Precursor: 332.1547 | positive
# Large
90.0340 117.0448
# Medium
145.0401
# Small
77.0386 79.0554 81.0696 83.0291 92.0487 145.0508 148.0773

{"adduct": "[M+H]+", "formula": "C16H21N5OS", "fragments": "92.0487 C6H6N+, 90.0340 C6H4N+", "smiles": "C(=O)(c1cccc(-n2cnnn2)c1)N1CCCCC(SCC)C1", "name": "3-(ethylsulfanyl)-1-[3-(1H-1,2,3,4-tetrazol-1-yl)benzoyl]azepane", "instrument": "Bruker timsTOF Pro 2", "collision_energy": "60 eV"}
